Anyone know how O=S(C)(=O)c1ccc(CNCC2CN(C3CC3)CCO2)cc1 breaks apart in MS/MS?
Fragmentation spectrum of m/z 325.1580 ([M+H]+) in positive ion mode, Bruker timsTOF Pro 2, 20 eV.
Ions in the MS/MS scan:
m/z  I(rel)  Annotation
72.081  0.02  C4H10N+
107.049  0.02  C7H7O+
128.108  1.00  C7H14NO+
140.108  0.02  C8H14NO+
169.032  0.09  C8H9O2S+
198.059  0.34  C9H12NO2S+
325.158  0.62  C16H25N2O3S+
CCS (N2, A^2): 168.7
